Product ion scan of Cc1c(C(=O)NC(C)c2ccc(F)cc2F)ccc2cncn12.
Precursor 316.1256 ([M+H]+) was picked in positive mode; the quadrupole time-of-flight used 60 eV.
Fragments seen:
77.0395 692
79.0551 309
101.0391 317 C8H5+
104.0501 860
106.0656 347
121.0452 217 C8H6F+
131.0610 999
141.0517 194 C8H7F2+
